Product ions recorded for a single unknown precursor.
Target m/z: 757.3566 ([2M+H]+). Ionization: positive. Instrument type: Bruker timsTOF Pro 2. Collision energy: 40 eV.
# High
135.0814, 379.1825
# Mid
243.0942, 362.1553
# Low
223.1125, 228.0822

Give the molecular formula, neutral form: C23H23FN2O2
Give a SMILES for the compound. COc1cc(CNCc2cccc(NC(=O)c3ccc(F)cc3)c2)ccc1C
